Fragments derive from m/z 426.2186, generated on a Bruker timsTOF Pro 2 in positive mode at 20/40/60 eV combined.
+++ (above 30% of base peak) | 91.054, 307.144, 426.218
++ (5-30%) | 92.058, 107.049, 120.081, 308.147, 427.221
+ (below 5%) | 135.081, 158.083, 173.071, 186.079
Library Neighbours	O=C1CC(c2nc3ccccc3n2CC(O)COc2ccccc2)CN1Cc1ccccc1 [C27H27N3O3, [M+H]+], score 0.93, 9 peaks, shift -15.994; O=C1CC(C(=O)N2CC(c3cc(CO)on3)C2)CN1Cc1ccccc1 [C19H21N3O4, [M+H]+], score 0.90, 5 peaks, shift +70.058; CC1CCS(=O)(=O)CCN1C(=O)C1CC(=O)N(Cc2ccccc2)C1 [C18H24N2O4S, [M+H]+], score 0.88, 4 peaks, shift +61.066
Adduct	[M+H]+
Candidate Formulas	C19H29ClFN7O (+1.7 ppm), C27H27N3O2 (+2.3 ppm), C25H26F3N3 (+8.1 ppm); 97 CHNOPSFCl formulas within 10 ppm
Formula	C27H27N3O2
Fragments	307.144 C19H19N2O2+; 186.079 C11H10N2O+; 120.081 C8H10N+; 107.049 C7H7O+; 91.054 C7H7+
Name	1-benzyl-4-[1-(3-phenoxypropyl)-1H-1,3-benzodiazol-2-yl]pyrrolidin-2-one
Smiles	O=C1CC(c2nc3ccccc3n2CCCOc2ccccc2)CN1Cc1ccccc1
